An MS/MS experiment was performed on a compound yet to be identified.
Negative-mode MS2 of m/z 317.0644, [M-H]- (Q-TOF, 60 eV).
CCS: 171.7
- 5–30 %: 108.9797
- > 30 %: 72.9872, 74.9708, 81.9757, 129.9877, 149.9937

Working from [M-H]-: M = 317.0644 + 1.0073 = 318.0717 Da.
Of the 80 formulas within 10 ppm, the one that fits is C10H12F2N6O2S (+2.0 ppm, RDBE 7).
Reading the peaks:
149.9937 C3H2F2N3S-, loss of C7H9N3O2
129.9877 C3HFN3S-, loss of C7H10FN3O2
Observed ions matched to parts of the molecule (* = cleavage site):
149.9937 *Nc1nnc(C(F)F)s1
The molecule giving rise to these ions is Cc1noc(C(C)(C)NC(=O)Nc2nnc(C(F)F)s2)n1 (C10H12F2N6O2S).
